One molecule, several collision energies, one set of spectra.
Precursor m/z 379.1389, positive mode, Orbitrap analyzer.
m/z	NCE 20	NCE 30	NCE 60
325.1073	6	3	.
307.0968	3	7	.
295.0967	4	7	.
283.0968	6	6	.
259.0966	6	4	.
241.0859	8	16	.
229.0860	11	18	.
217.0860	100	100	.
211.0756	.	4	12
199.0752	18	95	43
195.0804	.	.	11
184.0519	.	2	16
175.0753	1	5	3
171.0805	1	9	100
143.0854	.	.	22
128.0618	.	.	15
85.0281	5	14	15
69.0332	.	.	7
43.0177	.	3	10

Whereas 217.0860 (C13H13O3+) is the most intense fragment under gentle conditions, 171.0805 (C12H11O+) prevails under harsh ones.
Q: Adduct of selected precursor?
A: [M+H]+
Q: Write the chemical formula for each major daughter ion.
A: 241.0859 C15H13O3+, 229.0860 C14H13O3+, 217.0860 C13H13O3+, 211.0756 C14H11O2+, 199.0752 C13H11O2+, 195.0804 C14H11O+, 184.0519 C12H8O2+, 171.0805 C12H11O+
Q: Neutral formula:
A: C19H22O8
Q: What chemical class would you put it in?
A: Carbohydrates and carbohydrate conjugates
Q: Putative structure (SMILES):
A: CC(=O)c1c(C)cc2cccc(O)c2c1OC1OC(CO)C(O)C(O)C1O
